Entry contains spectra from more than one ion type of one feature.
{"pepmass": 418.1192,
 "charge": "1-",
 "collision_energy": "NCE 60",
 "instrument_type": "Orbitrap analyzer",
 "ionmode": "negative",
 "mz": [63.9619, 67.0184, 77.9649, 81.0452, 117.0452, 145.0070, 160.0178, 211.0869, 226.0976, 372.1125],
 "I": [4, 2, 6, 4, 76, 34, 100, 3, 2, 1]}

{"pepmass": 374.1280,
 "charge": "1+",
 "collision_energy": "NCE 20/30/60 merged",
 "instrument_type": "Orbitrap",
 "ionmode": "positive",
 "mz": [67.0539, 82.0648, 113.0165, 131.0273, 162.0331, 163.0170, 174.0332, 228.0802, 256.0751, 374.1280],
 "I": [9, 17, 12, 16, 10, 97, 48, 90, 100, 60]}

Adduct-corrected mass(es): 373.1210 from 418.1192 as [M+HCOO]-, 373.1207 from 374.1280 as [M+H]+.
Q: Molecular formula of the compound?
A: C17H19N5O3S
Q: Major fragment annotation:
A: from the [M+H]+ precursor, 256.0751 C10H14N3O3S+; 228.0802 C9H14N3O2S+; 174.0332 C5H8N3O2S+; 162.0331 C4H8N3O2S+; 82.0648 C5H8N+
Q: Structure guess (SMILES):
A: Cn1cnc(S(=O)(=O)N2CCC(C(=O)Nc3cccc(C#N)c3)CC2)c1
